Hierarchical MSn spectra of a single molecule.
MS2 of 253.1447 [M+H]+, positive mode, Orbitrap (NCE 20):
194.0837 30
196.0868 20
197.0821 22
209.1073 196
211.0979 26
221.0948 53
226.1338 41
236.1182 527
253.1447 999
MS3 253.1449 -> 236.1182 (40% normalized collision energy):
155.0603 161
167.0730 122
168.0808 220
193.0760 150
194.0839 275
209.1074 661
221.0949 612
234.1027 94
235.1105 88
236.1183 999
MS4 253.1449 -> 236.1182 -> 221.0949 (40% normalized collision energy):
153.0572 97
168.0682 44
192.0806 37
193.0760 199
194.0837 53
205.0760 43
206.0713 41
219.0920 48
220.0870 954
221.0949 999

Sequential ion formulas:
C15H17N4+ -(H3N)-> C15H14N3+ -(CH3)-> C14H11N3+
1. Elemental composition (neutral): C15H16N4
2. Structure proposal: CC1CCN(c2cccc(-n3cccn3)c2C#N)C1
